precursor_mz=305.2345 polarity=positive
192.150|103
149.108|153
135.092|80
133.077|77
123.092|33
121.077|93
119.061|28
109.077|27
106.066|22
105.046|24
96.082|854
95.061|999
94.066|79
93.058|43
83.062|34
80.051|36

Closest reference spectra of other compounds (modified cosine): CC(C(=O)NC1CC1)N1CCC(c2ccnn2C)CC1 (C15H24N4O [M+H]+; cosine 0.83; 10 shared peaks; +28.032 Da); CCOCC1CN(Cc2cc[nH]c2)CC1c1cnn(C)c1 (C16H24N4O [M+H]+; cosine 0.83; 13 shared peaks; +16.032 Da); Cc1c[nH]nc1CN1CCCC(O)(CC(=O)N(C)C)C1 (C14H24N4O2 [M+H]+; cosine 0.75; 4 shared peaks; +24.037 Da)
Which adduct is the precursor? [M+H]+
Which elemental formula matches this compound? C17H28N4O
Identify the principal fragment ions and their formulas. 192.150 C11H18N3+, 149.108 C9H13N2+, 135.092 C8H11N2+, 133.077 C8H9N2+, 121.077 C7H9N2+, 96.082 C6H10N+, 95.061 C5H7N2+, 94.066 C6H8N+
Deduced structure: CC(C(=O)NC1CCCC1)N1CCC(c2ccnn2C)CC1
Name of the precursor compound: N-cyclopentyl-2-[4-(1-methyl-1H-pyrazol-5-yl)piperidin-1-yl]propanamide
MS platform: Bruker timsTOF Pro 2
CE: 60 eV
CCS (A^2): 182.6
